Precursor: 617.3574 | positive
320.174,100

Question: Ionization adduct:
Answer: [2M+Na]+
Question: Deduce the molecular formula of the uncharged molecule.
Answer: C18H23N3O
Question: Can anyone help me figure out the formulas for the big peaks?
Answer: 320.174 C18H23N3NaO+
Question: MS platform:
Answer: Bruker timsTOF Pro 2
Question: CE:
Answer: 40 eV
Question: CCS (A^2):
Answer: 243.3
